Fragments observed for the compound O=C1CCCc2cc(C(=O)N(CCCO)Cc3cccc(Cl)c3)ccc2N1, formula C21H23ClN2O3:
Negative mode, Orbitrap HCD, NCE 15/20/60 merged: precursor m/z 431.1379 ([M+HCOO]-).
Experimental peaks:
385.132 999 C21H22ClN2O3-
44.998 424
160.076 271 C10H10NO-
327.090 37 C18H16ClN2O2-
166.006 29 C8H5ClNO-
188.071 26 C11H10NO2-
204.066 25 C11H10NO3-
118.066 24 C8H8N-
229.097 22 C13H13N2O2-
